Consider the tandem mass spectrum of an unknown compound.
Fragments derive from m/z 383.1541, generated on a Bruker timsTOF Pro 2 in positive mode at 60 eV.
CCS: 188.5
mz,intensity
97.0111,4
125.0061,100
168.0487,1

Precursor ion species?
[M+H]+
What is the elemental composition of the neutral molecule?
C20H22N4O2S
Groups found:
amide; tertiary amine; benzene ring; piperazine; thiophene; pyrimidine
Annotation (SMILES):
Cc1ccc(C(=O)N2CCN(Cc3nc4ccccc4c(=O)n3C)CC2)s1
